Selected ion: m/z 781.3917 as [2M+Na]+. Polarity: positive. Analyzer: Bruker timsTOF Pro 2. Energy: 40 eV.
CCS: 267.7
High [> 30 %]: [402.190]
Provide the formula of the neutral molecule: C21H25N5O2
What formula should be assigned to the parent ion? C42H50N10NaO4+
